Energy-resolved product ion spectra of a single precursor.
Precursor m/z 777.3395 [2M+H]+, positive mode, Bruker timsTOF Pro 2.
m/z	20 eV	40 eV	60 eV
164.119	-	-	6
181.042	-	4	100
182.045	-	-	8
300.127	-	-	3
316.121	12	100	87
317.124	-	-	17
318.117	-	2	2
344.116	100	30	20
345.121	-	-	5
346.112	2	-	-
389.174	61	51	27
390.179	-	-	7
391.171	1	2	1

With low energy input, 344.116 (C18H19ClN3O2+) is the prominent product ion; with high energy input, 181.042 (C10H10ClO+) is.
- Which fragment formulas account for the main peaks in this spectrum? 344.116 C18H19ClN3O2+, 316.121 C17H19ClN3O+, 181.042 C10H10ClO+
- What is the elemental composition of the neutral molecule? C20H25ClN4O2
- Proposed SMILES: CC(C)c1ccc(C(=O)N2CCc3c(cnn3C)C2C(=O)N(C)C)cc1Cl
